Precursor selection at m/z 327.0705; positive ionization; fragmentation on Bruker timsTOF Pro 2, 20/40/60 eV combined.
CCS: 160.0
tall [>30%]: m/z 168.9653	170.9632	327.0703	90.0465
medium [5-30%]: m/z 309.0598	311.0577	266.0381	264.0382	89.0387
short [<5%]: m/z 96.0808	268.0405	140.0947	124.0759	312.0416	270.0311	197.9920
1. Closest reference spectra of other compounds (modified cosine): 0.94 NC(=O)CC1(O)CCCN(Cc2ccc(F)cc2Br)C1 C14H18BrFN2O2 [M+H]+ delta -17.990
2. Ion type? [M+H]+
3. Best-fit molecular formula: C14H19BrN2O2
4. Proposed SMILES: NC(=O)CC1(O)CCCN(Cc2ccccc2Br)C1
